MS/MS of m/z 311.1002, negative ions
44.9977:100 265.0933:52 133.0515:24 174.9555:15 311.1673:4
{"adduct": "[M+HCOO]-", "neutral_mass": "266.1015", "candidate_formulas": "C11H14N4O4 (+1.8 ppm), C9H16F2N4OS (+2.7 ppm), C11H22O3S2 (+3.6 ppm), C14H13F3N2 (-4.1 ppm), C9H19N2O5P (-4.4 ppm); 8 CHNOPSFCl formulas within 5 ppm", "formula": "C11H14N4O4", "neutral_losses": "CH2O2 (formic acid from the adduct) to 265.0933", "rdbe": "7", "class": "Nucleosides, nucleotides, and analogues > Pyrrolopyrimidine nucleosides and nucleotides", "smiles": "Nc1ncnc2c1ccn2C1OC(CO)C(O)C1O", "name": "tubercidin", "instrument": "Orbitrap ID-X", "collision_energy": "NCE 20%"}
